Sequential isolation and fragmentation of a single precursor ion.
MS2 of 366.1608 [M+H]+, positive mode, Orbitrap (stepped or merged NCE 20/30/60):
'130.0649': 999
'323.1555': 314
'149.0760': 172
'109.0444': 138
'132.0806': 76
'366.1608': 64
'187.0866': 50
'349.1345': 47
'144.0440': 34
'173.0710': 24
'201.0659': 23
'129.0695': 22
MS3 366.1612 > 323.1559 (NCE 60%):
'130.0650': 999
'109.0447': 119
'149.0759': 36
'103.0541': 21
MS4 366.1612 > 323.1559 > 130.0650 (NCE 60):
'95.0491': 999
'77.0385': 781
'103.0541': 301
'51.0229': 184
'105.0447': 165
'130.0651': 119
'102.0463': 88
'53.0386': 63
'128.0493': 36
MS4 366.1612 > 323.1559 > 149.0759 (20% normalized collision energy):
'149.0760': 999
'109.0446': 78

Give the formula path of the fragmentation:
C21H21FN3O2+ -(CHNO)-> C20H20FN2O+ -(C11H12FNO)-> C9H8N+
C21H21FN3O2+ -(CHNO)-> C20H20FN2O+ -(C10H10N2O)-> C10H10F+
Question: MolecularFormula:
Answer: C21H20FN3O2
Question: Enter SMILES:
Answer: NC(=O)c1cn(CC(=O)N2CCCC2c2ccc(F)cc2)c2ccccc12
